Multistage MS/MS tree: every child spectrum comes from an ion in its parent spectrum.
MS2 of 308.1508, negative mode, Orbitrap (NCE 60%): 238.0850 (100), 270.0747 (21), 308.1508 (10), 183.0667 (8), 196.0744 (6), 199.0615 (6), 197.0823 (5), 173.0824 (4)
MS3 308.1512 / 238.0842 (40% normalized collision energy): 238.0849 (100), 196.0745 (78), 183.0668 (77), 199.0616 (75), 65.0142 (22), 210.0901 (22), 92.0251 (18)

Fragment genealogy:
C17H18N5O-, minus C4H8N gives C13H10N4O-
1. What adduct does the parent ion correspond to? [M-H]-
2. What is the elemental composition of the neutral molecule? C17H19N5O
3. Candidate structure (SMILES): Cc1cccc(-c2nc3nc(CN4CCCC4)cc(=O)n3[nH]2)c1
4. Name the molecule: 2-(3-METHYLPHENYL)-5-[(PYRROLIDIN-1-YL)METHYL]-4H,7H-[1,2,4]TRIAZOLO[1,5-A]PYRIMIDIN-7-ONE
